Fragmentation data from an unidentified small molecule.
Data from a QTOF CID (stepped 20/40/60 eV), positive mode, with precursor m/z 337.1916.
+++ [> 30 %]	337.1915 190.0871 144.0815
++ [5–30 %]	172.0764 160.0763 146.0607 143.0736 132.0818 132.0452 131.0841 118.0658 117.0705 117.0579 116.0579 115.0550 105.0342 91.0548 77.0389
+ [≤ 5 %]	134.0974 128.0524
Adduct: [M+H]+
Formula: C21H24N2O2
Groups: amide; aniline nitrogen; benzene ring; morpholine
Smiles: O=C(NCC1CC1c1ccccc1)c1ccccc1N1CCOCC1
